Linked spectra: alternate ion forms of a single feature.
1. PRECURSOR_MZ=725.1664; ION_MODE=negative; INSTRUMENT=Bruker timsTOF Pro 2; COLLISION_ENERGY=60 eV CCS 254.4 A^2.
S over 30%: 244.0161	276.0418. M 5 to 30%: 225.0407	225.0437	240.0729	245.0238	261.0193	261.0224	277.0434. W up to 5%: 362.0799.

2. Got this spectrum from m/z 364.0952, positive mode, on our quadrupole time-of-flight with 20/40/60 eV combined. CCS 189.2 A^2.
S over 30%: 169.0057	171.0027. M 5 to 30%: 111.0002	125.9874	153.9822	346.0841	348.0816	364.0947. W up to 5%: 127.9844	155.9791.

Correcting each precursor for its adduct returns 363.0868 from 725.1664 as [2M-H]-; 363.0879 from 364.0952 as [M+H]+.
What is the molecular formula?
C18H18ClNO5
For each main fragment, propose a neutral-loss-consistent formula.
from the [M+H]+ precursor, 346.0841 C18H17ClNO4+, 169.0057 C8H6ClO2+, 153.9822 C7H3ClO2+, 125.9874 C6H3ClO+, 111.0002 C6H4Cl+
State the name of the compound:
4-[4-(2-chloro-6-methoxybenzamido)phenoxy]butanoic acid
Top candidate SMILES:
COc1cccc(Cl)c1C(=O)Nc1ccc(OCCCC(=O)O)cc1
